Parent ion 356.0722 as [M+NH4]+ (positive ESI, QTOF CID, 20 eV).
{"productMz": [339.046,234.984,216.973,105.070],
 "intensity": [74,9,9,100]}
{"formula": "C16H15ClO4S", "fragments": "339.046 C16H16ClO4S+; 234.984 C8H8ClO4S+; 216.973 C8H6ClO3S+; 105.070 C8H9+", "rdbe": "9", "smiles": "O=S(=O)(CCc1ccccc1)c1cc2c(cc1Cl)OCCO2"}
